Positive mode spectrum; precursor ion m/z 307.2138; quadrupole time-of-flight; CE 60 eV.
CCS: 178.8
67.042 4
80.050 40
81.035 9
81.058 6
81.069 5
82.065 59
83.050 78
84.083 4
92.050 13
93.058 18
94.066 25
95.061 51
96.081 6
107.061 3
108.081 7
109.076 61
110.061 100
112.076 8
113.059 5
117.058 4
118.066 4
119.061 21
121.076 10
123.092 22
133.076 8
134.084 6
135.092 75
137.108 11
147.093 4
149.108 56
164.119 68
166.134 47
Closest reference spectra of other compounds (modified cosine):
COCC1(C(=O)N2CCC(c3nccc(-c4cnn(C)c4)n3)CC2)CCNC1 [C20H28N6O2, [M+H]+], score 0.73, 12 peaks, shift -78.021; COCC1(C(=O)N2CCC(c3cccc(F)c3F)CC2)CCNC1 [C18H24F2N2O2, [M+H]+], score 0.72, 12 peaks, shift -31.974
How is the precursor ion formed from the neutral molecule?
[M+H]+
Which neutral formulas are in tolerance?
C14H31N2O3P (-2.3 ppm), C16H26N4O2 (+3.1 ppm), C11H27ClN8 (+5.9 ppm), C11H24F2N8 (-8.7 ppm); 11 CHNOPSFCl formulas within 10 ppm
Give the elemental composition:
C16H26N4O2
Which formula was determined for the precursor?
C16H27N4O2+
Ring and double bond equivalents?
6
Structure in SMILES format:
COCC1(C(=O)N2CCC(c3cc(C)n[nH]3)CC2)CCNC1
